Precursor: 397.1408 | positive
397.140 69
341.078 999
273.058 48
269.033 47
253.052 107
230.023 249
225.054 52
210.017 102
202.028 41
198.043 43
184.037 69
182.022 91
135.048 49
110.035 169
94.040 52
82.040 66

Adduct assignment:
[M+H]+
Best-fit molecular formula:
C17H16F4N6O
What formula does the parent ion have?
C17H17F4N6O+
Product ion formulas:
341.078 C13H9F4N6O+; 110.035 C4H4N3O+; 82.040 C3H4N3+
Compound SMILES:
CC(C)(C)n1cc(NC(=O)c2nnn(-c3ccc(F)cc3)c2C(F)(F)F)cn1
Proposed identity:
N-(1-tert-butyl-1H-pyrazol-4-yl)-1-(4-fluorophenyl)-5-(trifluoromethyl)-1H-1,2,3-triazole-4-carboxamide
Which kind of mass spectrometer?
Bruker timsTOF Pro 2
Collision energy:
stepped 20/40/60 eV
CCS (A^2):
197.2
